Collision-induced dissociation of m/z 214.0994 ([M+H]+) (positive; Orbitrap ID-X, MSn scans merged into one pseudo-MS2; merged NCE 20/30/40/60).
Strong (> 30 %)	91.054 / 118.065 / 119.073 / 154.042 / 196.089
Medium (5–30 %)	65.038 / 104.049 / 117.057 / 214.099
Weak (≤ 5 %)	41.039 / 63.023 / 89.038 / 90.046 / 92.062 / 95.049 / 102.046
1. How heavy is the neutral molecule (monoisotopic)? 213.0920
2. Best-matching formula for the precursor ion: C11H17ClNO+
3. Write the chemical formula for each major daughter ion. 196.089 C11H15ClN+; 154.042 C8H9ClN+; 119.073 C8H9N+; 118.065 C8H8N+; 91.054 C7H7+
4. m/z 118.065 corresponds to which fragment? C8H8N+
5. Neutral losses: H2O (water) to 196.089
6. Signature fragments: 91.054 = benzyl/tropylium
7. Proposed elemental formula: C11H16ClNO
8. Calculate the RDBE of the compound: 4
9. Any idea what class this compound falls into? Benzenoids > Benzene and substituted derivatives > Halobenzenes
10. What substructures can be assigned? alcohol, secondary amine, benzene ring, aryl chloride
11. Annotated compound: Clorprenaline
12. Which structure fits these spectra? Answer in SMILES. CC(C)NCC(O)c1ccccc1Cl
